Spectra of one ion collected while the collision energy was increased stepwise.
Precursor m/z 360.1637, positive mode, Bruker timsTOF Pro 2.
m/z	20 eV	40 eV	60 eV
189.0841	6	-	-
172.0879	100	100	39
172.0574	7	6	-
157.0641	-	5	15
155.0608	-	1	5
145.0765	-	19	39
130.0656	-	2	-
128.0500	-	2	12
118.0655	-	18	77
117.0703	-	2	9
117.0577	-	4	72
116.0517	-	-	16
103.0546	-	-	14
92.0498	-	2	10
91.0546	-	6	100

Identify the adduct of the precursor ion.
[M+H]+
Peak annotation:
145.0765 C9H9N2+, 118.0655 C8H8N+, 103.0546 C8H7+, 92.0498 C6H6N+, 91.0546 C7H7+
What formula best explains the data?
C18H19F2N5O
Which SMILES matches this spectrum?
CC(NCc1cccnc1OCC(F)F)c1ccc(-n2cncn2)cc1
Which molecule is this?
{[2-(2,2-difluoroethoxy)pyridin-3-yl]methyl}({1-[4-(1H-1,2,4-triazol-1-yl)phenyl]ethyl})amine
